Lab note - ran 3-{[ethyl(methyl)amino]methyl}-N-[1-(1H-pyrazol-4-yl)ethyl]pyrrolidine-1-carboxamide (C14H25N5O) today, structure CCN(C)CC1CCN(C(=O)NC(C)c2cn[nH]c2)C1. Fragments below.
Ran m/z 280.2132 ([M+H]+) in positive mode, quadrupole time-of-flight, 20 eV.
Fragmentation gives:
strong (>30%): 186.1608 [C9H20N3O+]
medium (5-30%): 169.1341 [C9H17N2O+] 280.2143 [C14H26N5O+] 95.0612 [C5H7N2+]
Ion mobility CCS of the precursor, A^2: 164.2
